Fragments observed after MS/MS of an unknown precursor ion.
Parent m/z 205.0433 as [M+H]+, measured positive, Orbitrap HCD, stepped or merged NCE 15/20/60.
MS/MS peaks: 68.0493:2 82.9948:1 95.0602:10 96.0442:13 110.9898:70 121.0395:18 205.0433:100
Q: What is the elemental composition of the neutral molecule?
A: C10H8N2OS
Q: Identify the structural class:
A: Organoheterocyclic compounds > Thiophenes > Thiophene carboxylic acids and derivatives
Q: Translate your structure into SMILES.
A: O=C(Nc1cccnc1)c1cccs1
